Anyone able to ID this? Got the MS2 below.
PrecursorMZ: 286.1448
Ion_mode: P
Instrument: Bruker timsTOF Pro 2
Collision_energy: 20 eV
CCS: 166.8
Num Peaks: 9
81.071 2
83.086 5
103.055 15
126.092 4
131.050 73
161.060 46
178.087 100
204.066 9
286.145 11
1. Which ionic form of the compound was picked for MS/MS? [M+H-H2O]+
2. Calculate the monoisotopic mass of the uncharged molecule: 303.1471
3. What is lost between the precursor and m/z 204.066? C6H10
4. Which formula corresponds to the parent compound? C17H21NO4
5. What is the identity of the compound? N-[1-(1,3-dioxaindan-5-yl)cyclopropyl]-3-cyclopropyl-3-hydroxybutanamide
6. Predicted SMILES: CC(O)(CC(=O)NC1(c2ccc3c(c2)OCO3)CC1)C1CC1
